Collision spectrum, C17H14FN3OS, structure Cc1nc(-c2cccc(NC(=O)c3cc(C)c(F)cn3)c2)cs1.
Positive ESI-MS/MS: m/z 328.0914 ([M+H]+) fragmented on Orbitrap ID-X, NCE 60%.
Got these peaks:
30-100%: m/z 128.050
5-30%: m/z 156.045 / 174.037 [C10H8NS+]
0-5%: m/z 83.029 / 110.040 / 139.006 / 310.082 [C17H13FN3S+]
